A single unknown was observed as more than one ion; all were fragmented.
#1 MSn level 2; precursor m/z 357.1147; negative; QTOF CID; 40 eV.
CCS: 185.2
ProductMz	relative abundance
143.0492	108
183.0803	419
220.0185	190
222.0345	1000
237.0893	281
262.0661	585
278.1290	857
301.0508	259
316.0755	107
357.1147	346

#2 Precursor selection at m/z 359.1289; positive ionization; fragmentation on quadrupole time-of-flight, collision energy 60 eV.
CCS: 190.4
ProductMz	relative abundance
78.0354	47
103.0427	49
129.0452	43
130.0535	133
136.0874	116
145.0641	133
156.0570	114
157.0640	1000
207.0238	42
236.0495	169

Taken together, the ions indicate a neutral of 358.1220 from 357.1147 as [M-H]-; 358.1216 from 359.1289 as [M+H]+.
- So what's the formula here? C16H18N6O2S
- Formula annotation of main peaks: from the [M-H]- precursor, 301.0508 C12H9N6O2S-; 278.1290 C15H14N6-; 237.0893 C12H9N6-; 222.0345 C9H8N3O2S-; 220.0185 C9H6N3O2S-
- Please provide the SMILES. Cc1nnc(CNc2ncnc3ccc(S(C)(=O)=O)cc23)n1C1CC1
- Identify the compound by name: N-[(4-cyclopropyl-5-methyl-4H-1,2,4-triazol-3-yl)methyl]-6-methanesulfonylquinazolin-4-amine
